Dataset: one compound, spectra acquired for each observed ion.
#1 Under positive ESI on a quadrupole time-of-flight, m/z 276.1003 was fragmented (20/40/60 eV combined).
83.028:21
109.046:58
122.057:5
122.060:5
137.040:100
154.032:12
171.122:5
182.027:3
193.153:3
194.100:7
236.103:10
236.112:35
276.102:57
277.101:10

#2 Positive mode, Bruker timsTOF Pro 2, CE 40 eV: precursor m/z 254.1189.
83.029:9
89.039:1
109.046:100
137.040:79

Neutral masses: 253.1111 from 276.1003 as [M+Na]+; 253.1116 from 254.1189 as [M+H]+.
Q: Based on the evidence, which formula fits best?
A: C13H16FNO3
Q: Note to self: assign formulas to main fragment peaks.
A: from the [M+Na]+ precursor, 236.112 C13H15FNO2+; 194.100 C11H13FNO+; 137.040 C8H6FO+; 122.057 C5H9NNaO+; 109.046 C7H6F+
Q: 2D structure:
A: OC(=O)CCN(CC)C(=O)c1cc(F)ccc1C
